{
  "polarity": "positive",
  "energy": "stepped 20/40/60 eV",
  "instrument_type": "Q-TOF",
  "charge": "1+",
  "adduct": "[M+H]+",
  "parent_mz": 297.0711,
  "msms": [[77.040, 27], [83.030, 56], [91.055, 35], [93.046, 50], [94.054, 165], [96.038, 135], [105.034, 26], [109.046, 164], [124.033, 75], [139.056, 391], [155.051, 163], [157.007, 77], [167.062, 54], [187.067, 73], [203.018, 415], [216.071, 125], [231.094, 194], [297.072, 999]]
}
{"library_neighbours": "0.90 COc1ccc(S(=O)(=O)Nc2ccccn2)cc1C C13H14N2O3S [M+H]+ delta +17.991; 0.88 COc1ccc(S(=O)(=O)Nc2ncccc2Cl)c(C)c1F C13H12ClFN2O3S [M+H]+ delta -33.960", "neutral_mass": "296.0631", "candidate_formulas": "C8H17ClN6S2 (-2.2 ppm), C13H13FN2O3S (+2.5 ppm), C12H18ClFO3S (-3.7 ppm); 60 CHNOPSFCl formulas within 10 ppm", "formula": "C13H13FN2O3S", "precursor_ion": "C13H14FN2O3S+", "fragments": "203.018 C8H8FO3S+, 139.056 C8H8FO+, 124.033 C7H5FO+, 109.046 C7H6F+, 96.038 C6H5F+", "diagnostic_ions": "109.046 = fluorobenzyl", "smiles": "COc1ccc(S(=O)(=O)Nc2ccccn2)c(C)c1F"}
